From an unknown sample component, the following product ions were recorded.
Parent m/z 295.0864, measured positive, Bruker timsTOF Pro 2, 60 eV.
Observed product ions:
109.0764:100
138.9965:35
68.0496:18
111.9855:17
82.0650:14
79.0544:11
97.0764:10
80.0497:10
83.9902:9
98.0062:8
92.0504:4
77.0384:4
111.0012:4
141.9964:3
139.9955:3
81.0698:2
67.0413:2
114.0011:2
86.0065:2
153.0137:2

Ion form [M+H]+; neutral M computed as 295.0864 - 1.0073 = 294.0791.
Accurate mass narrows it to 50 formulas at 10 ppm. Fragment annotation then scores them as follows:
C12H14N4O3S +1.6 ppm, 100%
C9H15FN4O4S -2.3 ppm, 100%
C8H13F2N6O2P -4.9 ppm, 100%
C9H12F2N4O5 +5.3 ppm, 99%
Coverage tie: C12H14N4O3S and C9H15FN4O4S. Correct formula C12H14N4O3S, mass error +1.6 ppm, RDBE 8.
MS2 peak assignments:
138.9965 C5H3N2OS+, loss of C7H12N2O2
111.9855 C4H2NOS+, loss of C8H13N3O2
109.0764 C6H9N2+, loss of C6H6N2O3S
97.0764 C5H9N2+, loss of C7H6N2O3S
80.0497 C5H6N+, loss of C7H9N3O3S
It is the C12H14N4O3S compound drawn as s1cc(C(=O)O)nc1CNC(=O)Cn1nc(C)cc1C.
